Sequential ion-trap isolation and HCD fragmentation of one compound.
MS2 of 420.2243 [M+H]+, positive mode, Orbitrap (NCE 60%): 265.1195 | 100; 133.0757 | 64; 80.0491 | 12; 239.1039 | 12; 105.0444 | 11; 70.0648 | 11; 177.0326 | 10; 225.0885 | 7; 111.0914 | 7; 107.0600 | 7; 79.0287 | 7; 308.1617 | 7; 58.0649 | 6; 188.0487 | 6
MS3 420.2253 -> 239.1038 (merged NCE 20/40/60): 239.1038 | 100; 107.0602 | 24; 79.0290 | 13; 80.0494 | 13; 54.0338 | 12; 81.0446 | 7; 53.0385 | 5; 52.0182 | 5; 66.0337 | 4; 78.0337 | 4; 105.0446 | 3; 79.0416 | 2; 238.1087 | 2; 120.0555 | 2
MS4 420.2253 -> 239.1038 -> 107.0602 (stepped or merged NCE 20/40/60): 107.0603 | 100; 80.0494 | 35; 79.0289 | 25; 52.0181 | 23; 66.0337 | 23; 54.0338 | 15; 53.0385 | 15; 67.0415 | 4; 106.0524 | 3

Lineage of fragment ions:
C21H26N9O+ -(C9H15N3O)-> C12H11N6+ -(C6H4N4)-> C6H7N2+
Which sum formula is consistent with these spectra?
C21H25N9O
Compound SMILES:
CC(C)c1noc(CN2CCCN(c3ccc4nnc(-c5cccnc5)n4n3)CC2)n1
